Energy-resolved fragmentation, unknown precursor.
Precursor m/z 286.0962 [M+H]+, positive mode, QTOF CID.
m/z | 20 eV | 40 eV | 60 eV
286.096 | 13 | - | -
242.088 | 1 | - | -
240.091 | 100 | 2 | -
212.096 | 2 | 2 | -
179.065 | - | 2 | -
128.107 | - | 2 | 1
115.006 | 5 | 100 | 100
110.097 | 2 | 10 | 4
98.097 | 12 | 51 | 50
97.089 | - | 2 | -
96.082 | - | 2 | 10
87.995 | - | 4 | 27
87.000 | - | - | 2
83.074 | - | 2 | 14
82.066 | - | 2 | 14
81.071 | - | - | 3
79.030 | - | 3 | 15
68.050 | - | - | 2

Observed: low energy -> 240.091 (C11H15ClN3O+) base peak; high energy -> 115.006 (C4H4ClN2+) base peak.
1. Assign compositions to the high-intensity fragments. 240.091 C11H15ClN3O+, 115.006 C4H4ClN2+, 98.097 C6H12N+, 96.082 C6H10N+, 83.074 C5H9N+, 82.066 C5H8N+, 79.030 C4H3N2+
2. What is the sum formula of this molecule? C12H16ClN3O3
3. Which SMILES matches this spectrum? CC1(C)CCN(C(=O)Cn2cc(Cl)cn2)C1C(=O)O
4. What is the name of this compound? 1-[2-(4-chloro-1H-pyrazol-1-yl)acetyl]-3,3-dimethylpyrrolidine-2-carboxylic acid
